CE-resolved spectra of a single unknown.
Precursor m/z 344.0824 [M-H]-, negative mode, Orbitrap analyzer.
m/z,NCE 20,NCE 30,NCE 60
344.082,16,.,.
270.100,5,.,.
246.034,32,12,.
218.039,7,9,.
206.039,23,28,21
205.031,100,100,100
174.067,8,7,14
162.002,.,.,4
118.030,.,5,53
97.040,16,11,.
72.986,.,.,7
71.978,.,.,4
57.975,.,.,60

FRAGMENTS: 246.034 C11H8N3O2S-, 206.039 C9H8N3OS-, 174.067 C9H8N3O-, 97.040 C4H5N2O-, 57.975 CNS-
FORMULA: C15H15N5O3S
SMILES: Cc1cc(NC(=O)CSc2nnc(-c3ccc(O)cc3)n2C)no1
